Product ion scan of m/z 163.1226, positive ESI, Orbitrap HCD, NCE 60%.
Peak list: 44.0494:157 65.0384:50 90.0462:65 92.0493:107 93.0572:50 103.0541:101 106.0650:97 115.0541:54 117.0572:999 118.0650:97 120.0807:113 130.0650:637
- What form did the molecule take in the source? [M+H]+
- MolecularFormula: C10H14N2
- Chemical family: Organoheterocyclic compounds > Pyridines and derivatives
- Canonical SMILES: CNCCC=Cc1cccnc1
- Known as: Metanicotine
